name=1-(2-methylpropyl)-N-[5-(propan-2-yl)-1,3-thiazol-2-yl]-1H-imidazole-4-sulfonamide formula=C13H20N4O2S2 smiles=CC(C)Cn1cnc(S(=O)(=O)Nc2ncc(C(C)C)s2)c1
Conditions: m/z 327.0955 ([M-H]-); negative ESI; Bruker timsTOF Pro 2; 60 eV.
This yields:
strong (>30%): 123.0925 [C7H11N2-] 125.0174 [C5H5N2S-]
medium (5-30%): 98.0060 140.0436
weak (<5%): 63.9618 [O2S-] 81.0449 [C4H5N2-] 107.0597 [C6H7N2-]
CCS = 263.3
